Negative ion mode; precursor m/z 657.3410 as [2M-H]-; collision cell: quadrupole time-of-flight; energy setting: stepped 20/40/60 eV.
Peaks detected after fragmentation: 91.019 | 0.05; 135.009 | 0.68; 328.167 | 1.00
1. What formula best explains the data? C18H23N3O3
2. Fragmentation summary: 328.167 C18H22N3O3-; 135.009 C7H3O3-; 91.019 C6H3O-
3. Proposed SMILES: Cc1cc(C)n(CC2CCN(C(=O)c3c(O)cccc3O)CC2)n1
